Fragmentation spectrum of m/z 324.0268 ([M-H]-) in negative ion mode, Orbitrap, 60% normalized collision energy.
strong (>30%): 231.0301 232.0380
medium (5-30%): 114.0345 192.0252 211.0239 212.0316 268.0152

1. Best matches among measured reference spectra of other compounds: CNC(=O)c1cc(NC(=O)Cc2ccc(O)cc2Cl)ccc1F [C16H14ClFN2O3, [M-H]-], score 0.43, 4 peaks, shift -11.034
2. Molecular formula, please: C13H7ClF3N5
3. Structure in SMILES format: FC(F)(F)c1cc(-c2cncc(-c3nn[nH]n3)c2)ccc1Cl
